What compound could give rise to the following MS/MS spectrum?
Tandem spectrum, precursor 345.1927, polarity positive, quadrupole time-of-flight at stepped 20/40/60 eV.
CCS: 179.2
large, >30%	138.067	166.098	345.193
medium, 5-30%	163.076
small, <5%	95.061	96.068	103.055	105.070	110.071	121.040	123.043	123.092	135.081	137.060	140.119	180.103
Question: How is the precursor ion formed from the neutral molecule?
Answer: [M+H]+
Question: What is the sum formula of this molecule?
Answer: C18H24N4O3
Question: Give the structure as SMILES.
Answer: c1ccc2c(c1OC)OCC(NC(=O)Nc1c(C)nn(CC)c1C)C2
